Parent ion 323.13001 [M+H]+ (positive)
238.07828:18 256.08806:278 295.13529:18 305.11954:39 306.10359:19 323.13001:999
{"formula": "C18H15FN4O", "fragments": "305.11954 C18H14FN4+", "neutral_losses": "H2O (water) to 305.11954", "smiles": "O=C(NC1CC1)c1nc(Nc2ccc(F)cc2)c2ccccc2n1", "instrument": "Orbitrap ID-X", "collision_energy": "NCE 20"}
